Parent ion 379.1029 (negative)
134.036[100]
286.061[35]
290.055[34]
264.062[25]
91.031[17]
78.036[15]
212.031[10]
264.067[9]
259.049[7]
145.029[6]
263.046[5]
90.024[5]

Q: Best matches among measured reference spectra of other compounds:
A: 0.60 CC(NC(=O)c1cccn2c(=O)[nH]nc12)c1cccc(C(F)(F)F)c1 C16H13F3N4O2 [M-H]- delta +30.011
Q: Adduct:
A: [M-H]-
Q: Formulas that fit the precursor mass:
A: C17H15F3N4O3 (+1.5 ppm), C15H21FO10 (-4.5 ppm), C16H19F3O7 (+5.0 ppm); 152 CHNOPSFCl formulas within 10 ppm
Q: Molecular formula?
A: C17H15F3N4O3
Q: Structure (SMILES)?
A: c1(C(F)(F)F)cccc(C(COC)NC(=O)c2ccc3n[nH]c(=O)n3c2)c1
Q: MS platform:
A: Bruker timsTOF Pro 2
Q: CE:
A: 60 eV
Q: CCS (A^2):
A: 188.8
